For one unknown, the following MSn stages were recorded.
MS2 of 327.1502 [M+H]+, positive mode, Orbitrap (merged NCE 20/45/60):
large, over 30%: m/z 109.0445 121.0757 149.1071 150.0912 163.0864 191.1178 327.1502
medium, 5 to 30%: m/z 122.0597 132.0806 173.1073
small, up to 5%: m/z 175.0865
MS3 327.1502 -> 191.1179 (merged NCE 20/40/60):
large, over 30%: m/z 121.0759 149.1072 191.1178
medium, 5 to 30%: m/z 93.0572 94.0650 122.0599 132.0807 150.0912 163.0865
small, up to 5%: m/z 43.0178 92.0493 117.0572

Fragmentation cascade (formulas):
C19H20FN2O2+ -(C8H5FO)-> C11H15N2O+
Give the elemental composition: C19H19FN2O2
Structural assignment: CC(=O)Nc1cccc2c1CCCN2C(=O)Cc1cccc(F)c1
